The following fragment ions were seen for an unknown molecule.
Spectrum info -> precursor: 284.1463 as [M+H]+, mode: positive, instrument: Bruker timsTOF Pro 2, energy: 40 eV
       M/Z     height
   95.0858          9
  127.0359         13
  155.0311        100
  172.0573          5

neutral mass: 283.1384
precursor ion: C15H20F2NO2+
fragments: 155.0311 C8H5F2O+, 127.0359 C7H5F2+, 95.0858 C7H11+
formula: C15H19F2NO2
rdbe: 6
groups: amide; alcohol; benzene ring; aryl fluoride
smiles: Cc1cc(C(=O)NC2CCCC2(C)CO)c(F)cc1F
name: 2,4-difluoro-N-[2-(hydroxymethyl)-2-methylcyclopentyl]-5-methylbenzamide
